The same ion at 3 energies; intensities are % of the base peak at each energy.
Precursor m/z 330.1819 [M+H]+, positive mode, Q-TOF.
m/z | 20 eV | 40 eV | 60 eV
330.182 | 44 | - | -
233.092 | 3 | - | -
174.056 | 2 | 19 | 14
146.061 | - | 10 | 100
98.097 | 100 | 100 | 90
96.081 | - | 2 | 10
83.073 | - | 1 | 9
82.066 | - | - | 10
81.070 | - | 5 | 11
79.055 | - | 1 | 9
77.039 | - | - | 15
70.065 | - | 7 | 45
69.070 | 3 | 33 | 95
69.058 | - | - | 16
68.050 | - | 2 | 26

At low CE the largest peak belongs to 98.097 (C6H12N+); by high CE, 146.061 (C9H8NO+) is largest.
fragments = 174.056 C10H8NO2+; 146.061 C9H8NO+; 98.097 C6H12N+; 96.081 C6H10N+; 82.066 C5H8N+; 81.070 C6H9+; 77.039 C6H5+; 70.065 C4H8N+
formula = C18H23N3O3
smiles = COc1ccc(-c2cc(C(=O)N(C)C3CCNCC3C)on2)cc1
